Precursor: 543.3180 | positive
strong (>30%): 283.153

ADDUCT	[2M+Na]+
FORMULA	C14H20N4O
INSTRUMENT	Bruker timsTOF Pro 2
COLLISION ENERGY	stepped 20/40/60 eV
CCS	237.0
